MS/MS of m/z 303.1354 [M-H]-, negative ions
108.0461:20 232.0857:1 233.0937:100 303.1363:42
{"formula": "C16H20N2O4", "fragments": "233.0937 C12H13N2O3-; 108.0461 C6H6NO-", "name": "2-oxo-N-[2-(oxolan-3-yloxy)phenyl]piperidine-4-carboxamide", "smiles": "O=C1CC(C(=O)Nc2ccccc2OC2CCOC2)CCN1", "instrument": "Bruker timsTOF Pro 2", "collision_energy": "20 eV", "ccs": "172.8"}
